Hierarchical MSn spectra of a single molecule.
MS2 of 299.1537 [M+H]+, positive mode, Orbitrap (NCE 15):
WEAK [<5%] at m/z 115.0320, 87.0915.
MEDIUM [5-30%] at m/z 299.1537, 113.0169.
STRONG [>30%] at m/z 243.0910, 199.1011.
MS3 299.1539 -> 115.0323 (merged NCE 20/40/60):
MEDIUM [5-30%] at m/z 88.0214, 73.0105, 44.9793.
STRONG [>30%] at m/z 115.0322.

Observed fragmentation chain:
C13H23N4O2S+ -(C9H16N2O2)-> C4H7N2S+
Question: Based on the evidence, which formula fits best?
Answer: C13H22N4O2S
Question: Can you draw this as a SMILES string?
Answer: CC(C)(C)OC(=O)N1CCN(Cc2csc(N)n2)CC1
